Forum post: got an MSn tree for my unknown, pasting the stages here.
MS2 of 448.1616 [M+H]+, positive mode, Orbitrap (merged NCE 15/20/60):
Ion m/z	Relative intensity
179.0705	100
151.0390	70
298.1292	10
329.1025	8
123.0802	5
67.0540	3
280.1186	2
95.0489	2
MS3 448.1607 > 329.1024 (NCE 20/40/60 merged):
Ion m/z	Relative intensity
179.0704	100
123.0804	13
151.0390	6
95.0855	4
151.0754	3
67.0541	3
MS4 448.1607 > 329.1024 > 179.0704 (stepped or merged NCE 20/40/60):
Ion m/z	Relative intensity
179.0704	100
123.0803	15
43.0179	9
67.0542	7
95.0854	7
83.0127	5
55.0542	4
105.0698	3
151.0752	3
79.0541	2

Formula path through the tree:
C22H26NO9+ -(C4H9NO3)-> C18H17O6+ -(C8H6O3)-> C10H11O3+
FORMULA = C22H25NO9
SMILES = Cc1cc(OC(=O)c2c(C)c(C)c(O)c(C)c2O)cc(O)c1C(=O)NC(C(=O)O)C(C)O
